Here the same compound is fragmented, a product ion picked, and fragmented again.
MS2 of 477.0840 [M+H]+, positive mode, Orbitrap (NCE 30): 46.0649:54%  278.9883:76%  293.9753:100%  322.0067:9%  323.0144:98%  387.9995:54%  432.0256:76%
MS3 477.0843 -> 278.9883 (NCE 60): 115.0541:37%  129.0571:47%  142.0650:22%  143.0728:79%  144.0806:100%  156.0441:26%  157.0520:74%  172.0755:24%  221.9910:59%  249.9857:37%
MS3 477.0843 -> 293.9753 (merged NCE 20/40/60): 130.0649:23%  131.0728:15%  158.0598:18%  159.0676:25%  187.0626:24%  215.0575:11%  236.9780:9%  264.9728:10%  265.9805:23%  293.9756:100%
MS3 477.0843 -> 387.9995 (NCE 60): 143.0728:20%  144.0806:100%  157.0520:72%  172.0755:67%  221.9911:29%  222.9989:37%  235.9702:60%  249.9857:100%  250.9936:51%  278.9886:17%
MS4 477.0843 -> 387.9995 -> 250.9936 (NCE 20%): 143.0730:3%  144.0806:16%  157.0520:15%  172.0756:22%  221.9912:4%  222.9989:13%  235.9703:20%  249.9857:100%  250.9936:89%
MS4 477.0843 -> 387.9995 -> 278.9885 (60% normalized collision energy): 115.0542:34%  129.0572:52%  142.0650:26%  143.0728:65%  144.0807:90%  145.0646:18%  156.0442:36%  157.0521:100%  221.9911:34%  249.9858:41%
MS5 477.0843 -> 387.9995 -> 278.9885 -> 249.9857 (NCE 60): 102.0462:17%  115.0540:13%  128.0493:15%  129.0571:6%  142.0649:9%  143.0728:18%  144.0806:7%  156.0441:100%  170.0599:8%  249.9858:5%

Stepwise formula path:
C22H26BrN2O3S+ -(C10H17NS)-> C12H9BrNO3+
C22H26BrN2O3S+ -(C4H11NO)-> C18H15BrNO2S+ -(C6H5S)-> C12H10BrNO2+ -(CHO)-> C11H9BrNO+
{"formula": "C22H25BrN2O3S", "smiles": "CCOC(=O)c1c(CSc2ccccc2)n(C)c2cc(Br)c(O)c(CN(C)C)c12", "name": "Arbidol"}
